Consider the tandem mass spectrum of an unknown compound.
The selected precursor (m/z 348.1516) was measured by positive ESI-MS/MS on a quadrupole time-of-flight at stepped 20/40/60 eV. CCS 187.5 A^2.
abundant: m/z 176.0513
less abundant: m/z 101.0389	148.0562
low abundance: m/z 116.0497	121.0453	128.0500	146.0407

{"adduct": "[M+H]+", "formula": "C21H18FN3O", "smiles": "Cn1cc(C(=O)N(Cc2ccc(C#N)cc2)C2CC2)c2cc(F)ccc21"}
